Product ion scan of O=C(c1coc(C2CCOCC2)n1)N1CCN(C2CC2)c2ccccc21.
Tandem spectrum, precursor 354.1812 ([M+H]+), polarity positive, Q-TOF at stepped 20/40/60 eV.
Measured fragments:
mz,intensity,formula
94.0656,39,C6H8N+
106.0657,31,C7H8N+
118.0656,39,C8H8N+
122.0602,32,C7H8NO+
130.0654,28,C9H8N+
131.0627,84,
132.0702,56,C8H8N2+
134.0604,23,C8H8NO+
144.0811,31,C10H10N+
150.0556,44,C8H8NO2+
152.0705,41,C8H10NO2+
158.0847,30,C10H10N2+
159.0919,44,C10H11N2+
173.1079,938,C11H13N2+
180.0661,135,C9H10NO3+
201.0990,21,
242.1295,43,C14H16N3O+
336.1708,65,C20H22N3O2+
354.1822,999,C20H24N3O3+
Collision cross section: 188.3
